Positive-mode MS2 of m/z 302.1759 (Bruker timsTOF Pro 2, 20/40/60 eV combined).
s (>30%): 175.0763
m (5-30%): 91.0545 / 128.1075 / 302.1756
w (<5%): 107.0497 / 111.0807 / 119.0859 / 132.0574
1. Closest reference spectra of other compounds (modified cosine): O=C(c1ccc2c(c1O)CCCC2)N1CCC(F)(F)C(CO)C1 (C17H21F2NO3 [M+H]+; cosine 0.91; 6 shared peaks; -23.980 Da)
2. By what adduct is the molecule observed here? [M+H]+
3. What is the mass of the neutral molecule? 301.1678
4. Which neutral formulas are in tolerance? C15H24FNO4 (-1.0 ppm), C10H25ClFN5O2 (+1.8 ppm), C18H23NO3 (+2.8 ppm), C8H21F2N7O3 (+4.1 ppm), C11H20FN7O2 (+7.9 ppm); 17 CHNOPSFCl formulas within 10 ppm
5. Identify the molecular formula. C18H23NO3
6. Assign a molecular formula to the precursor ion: C18H24NO3+
7. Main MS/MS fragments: 175.0763 C11H11O2+, 132.0574 C9H8O+, 128.1075 C7H14NO+, 107.0497 C7H7O+, 91.0545 C7H7+
8. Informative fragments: 91.0545 = benzyl/tropylium
9. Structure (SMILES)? O=C(NC1CC12CCOCC2)c1ccc2c(c1O)CCCC2
